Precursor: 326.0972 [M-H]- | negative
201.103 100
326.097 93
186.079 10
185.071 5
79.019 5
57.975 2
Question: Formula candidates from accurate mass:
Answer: C17H17N3O2S (+1.0 ppm), C15H22NO3PS (-4.0 ppm), C11H20Cl2FN5O (+4.8 ppm); 28 CHNOPSFCl formulas within 5 ppm
Question: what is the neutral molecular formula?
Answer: C17H17N3O2S
Question: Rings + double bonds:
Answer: 11
Question: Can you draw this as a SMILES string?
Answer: CC(C)(C)c1ccc(C(=O)Nc2nnc(-c3ccco3)s2)cc1
Question: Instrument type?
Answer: Orbitrap ID-X
Question: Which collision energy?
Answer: NCE 20/45/60 merged
